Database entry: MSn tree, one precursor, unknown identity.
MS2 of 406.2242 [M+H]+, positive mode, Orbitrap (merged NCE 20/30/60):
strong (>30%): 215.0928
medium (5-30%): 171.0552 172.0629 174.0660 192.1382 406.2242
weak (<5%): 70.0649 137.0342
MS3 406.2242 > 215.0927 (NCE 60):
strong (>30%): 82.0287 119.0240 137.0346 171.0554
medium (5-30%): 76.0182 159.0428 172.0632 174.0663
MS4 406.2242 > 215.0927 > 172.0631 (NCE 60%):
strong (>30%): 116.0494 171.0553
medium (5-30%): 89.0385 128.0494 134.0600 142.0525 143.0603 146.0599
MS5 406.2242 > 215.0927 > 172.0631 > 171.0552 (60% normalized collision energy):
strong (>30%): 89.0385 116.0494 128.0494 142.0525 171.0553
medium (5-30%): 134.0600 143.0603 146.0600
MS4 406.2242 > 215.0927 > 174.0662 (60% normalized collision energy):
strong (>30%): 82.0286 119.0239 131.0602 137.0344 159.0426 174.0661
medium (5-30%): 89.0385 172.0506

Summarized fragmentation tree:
C23H28N5O2+ -(C12H17NO)-> C11H11N4O+ -(CH3N2)-> C10H8N2O+ -(H)-> C10H7N2O+
C23H28N5O2+ -(C12H17NO)-> C11H11N4O+ -(C2H3N)-> C9H8N3O+
State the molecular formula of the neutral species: C23H27N5O2. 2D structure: COc1cccc(CC2CCCN2C(=O)Nc2ccc(-n3nc(C)cc3C)nc2)c1.
